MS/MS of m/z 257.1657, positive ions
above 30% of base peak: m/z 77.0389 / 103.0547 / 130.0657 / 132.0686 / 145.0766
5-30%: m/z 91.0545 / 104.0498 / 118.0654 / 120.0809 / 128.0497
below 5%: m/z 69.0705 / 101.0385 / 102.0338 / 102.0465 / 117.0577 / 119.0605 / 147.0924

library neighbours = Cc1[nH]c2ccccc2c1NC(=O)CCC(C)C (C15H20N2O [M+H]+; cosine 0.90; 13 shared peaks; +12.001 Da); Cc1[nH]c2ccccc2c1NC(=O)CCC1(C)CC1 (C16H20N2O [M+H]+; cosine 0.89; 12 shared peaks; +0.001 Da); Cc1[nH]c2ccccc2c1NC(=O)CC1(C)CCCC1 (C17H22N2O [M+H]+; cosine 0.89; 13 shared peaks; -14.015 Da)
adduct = [M+H]+
candidate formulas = C16H20N2O (+3.4 ppm), C10H22F2N2O3 (-5.6 ppm), C13H24N2OS (-9.8 ppm); 11 CHNOPSFCl formulas within 10 ppm
formula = C16H20N2O
fragments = 145.0766 C9H9N2+; 132.0686 C8H8N2+; 130.0657 C9H8N+; 128.0497 C9H6N+; 118.0654 C8H8N+; 101.0385 C8H5+; 91.0545 C7H7+; 77.0389 C6H5+
diagnostic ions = 77.0389 = phenyl
groups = amide, benzene ring, indole
smiles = C=CC(C)(C)CC(=O)Nc1c(C)[nH]c2ccccc12
instrument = Bruker timsTOF Pro 2
collision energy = 60 eV
ccs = 162.2
